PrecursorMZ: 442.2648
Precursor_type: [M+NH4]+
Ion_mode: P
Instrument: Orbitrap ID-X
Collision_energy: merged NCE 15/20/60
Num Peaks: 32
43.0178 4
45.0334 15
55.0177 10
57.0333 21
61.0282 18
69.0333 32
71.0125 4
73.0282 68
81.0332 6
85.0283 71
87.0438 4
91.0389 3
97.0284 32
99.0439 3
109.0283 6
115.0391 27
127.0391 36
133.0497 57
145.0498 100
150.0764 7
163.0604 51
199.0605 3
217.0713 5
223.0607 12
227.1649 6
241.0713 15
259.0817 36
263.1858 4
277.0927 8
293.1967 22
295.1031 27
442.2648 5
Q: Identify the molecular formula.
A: C19H36O10
Q: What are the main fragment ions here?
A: 259.0817 C11H15O7+; 163.0604 C6H11O5+; 145.0498 C6H9O4+; 133.0497 C5H9O4+; 127.0391 C6H7O3+; 85.0283 C4H5O2+; 73.0282 C3H5O2+; 69.0333 C4H5O+
Q: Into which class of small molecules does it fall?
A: Lipids and lipid-like molecules > Fatty Acyls > Fatty acyl glycosides
Q: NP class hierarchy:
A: Fatty acids / Fatty acyl glycosides / Fatty acyl glycosides of mono- and disaccharides
Q: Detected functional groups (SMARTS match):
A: alcohol; glycoside; long alkyl chain
Q: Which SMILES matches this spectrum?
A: CCCCCCCCOC1OC(COC2OCC(O)C(O)C2O)C(O)C(O)C1O
Q: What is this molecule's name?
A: (2R,3R,4S,5S,6R)-2-octoxy-6-[[(2S,3R,4S,5R)-3,4,5-trihydroxyoxan-2-yl]oxymethyl]oxane-3,4,5-triol
Q: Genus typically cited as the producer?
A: Rhodiola
